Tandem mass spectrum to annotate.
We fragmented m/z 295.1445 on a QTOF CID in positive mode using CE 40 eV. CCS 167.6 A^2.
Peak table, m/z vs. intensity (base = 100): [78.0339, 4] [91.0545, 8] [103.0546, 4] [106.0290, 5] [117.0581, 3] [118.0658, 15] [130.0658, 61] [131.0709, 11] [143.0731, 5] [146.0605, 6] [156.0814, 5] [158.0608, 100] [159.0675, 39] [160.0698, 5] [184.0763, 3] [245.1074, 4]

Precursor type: [M+H]+
Identify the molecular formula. C18H18N2O2
Please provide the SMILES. COCc1ccccc1NCc1ccc(-c2cccnc2)o1
What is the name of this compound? 2-(methoxymethyl)-N-{[5-(pyridin-3-yl)furan-2-yl]methyl}aniline
